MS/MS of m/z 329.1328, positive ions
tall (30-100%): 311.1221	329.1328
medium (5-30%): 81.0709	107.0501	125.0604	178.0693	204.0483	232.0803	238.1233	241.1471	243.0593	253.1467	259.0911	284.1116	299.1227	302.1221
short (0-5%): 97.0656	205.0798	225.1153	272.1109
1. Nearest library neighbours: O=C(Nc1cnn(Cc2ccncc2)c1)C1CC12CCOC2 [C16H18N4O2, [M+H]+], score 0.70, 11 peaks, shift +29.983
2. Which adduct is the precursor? [M+H]+
3. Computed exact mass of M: 328.1245
4. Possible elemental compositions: C8H21FN8OS2 (-2.6 ppm), C17H25ClO2S (-2.6 ppm), C18H20N2O2S (+3.0 ppm), C10H17ClN10O (-6.1 ppm); 59 CHNOPSFCl formulas within 10 ppm
5. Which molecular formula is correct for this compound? C18H20N2O2S
6. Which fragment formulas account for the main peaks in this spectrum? 311.1221 C18H19N2OS+; 299.1227 C17H19N2OS+; 284.1116 C17H18NOS+; 243.0593 C13H11N2OS+; 125.0604 C7H9O2+
7. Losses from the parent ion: H2O (water) to 311.1221, CH2O (formaldehyde) to 299.1227, CH3NO (formamide (or NH3 + CO)) to 284.1116
8. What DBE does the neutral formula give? 10
9. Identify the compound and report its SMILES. O=C(Nc1nc2c3c(ccc2s1)CCCC3)C1CC12CCOC2
10. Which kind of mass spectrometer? Bruker timsTOF Pro 2
11. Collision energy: 20 eV
12. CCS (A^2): 185.5
